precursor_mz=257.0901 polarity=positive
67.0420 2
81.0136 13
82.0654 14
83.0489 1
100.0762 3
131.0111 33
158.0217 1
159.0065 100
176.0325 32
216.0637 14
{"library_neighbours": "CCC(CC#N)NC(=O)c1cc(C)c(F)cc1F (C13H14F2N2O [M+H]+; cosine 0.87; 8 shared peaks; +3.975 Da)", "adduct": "[M+H]+", "formula": "C12H11F3N2O", "smiles": "N#CCC(CC)NC(=O)c1cc(F)c(F)cc1F", "instrument": "Bruker timsTOF Pro 2", "collision_energy": "stepped 20/40/60 eV", "ccs": "150.8"}
